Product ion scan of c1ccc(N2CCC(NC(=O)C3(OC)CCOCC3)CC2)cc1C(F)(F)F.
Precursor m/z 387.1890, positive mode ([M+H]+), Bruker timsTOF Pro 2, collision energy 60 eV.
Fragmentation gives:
m 5 to 30%: 145.0268 186.0536 226.0846
s over 30%: 85.0656 172.0376 174.0533 200.0691 228.1005
